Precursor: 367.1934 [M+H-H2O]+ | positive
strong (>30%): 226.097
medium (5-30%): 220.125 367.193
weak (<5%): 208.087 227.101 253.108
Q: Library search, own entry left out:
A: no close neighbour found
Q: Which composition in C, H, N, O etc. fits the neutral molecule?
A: C19H25BN4O4
Q: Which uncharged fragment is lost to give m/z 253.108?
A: C5H11BO2
Q: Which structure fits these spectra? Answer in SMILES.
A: CC(C)CC(NC(=O)C(Cc1ccccc1)NC(=O)c1cnccn1)B(O)O
Q: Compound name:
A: Bortezomib
Q: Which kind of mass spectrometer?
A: Orbitrap ID-X
Q: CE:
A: NCE 20%
